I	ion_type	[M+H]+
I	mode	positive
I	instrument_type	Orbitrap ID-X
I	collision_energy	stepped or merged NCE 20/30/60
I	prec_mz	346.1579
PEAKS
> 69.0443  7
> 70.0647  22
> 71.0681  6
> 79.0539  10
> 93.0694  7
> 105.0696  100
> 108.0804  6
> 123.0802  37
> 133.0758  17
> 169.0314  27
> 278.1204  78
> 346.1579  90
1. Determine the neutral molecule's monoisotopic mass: 345.1511
2. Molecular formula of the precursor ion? C18H24N3O2S+
3. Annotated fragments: 278.1204 C15H20NO2S+, 169.0314 C8H9O2S+, 105.0696 C8H9+
4. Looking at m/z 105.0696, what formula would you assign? C8H9+
5. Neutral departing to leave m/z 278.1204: C3H4N2
6. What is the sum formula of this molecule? C18H23N3O2S
7. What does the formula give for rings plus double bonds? 9
8. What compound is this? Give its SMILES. Cc1ccc(S(=O)(=O)N2C3CCC2CC(n2ccnc2)C3)c(C)c1
